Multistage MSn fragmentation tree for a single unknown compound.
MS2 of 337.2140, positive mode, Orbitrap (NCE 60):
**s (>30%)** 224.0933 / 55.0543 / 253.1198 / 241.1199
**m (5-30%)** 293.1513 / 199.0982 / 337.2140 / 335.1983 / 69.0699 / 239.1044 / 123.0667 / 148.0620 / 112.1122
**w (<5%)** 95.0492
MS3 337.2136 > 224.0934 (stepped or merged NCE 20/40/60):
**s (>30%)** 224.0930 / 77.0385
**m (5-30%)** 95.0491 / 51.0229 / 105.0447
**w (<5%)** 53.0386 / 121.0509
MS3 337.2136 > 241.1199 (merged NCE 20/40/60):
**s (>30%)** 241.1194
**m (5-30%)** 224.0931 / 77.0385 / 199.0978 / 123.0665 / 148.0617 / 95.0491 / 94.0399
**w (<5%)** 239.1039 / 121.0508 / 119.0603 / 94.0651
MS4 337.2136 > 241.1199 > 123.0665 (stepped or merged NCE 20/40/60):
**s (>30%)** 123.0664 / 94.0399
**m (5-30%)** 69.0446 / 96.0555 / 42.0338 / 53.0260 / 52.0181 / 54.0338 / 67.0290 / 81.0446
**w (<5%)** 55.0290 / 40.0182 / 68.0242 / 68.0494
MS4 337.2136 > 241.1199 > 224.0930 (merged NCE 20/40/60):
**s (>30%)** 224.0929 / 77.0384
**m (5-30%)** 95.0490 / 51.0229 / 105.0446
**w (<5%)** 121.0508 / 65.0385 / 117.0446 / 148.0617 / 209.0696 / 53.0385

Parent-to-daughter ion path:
C19H25N6+ -(C7H15N)-> C12H10N5+
C19H25N6+ -(C7H12)-> C12H13N6+ -(H3N)-> C12H10N5+
adduct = [M+H]+
formula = C19H24N6
smiles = CC1CC(C)CN(c2nc(Nc3ccccc3)c3cnn(C)c3n2)C1
